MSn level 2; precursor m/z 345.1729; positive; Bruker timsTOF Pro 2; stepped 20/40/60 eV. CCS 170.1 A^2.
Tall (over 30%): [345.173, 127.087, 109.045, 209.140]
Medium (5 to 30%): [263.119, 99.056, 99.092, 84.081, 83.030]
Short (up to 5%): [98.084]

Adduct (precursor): [M+H]+
Which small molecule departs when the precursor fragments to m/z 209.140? C8H5FO
Anyone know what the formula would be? C18H21FN4O2
Unsaturation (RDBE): 10
Translate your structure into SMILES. O=C(Cc1cccc(F)c1)N1CCCN(c2nc(C3CC3)no2)CC1
What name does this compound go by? 1-[4-(3-cyclopropyl-1,2,4-oxadiazol-5-yl)-1,4-diazepan-1-yl]-2-(3-fluorophenyl)ethan-1-one
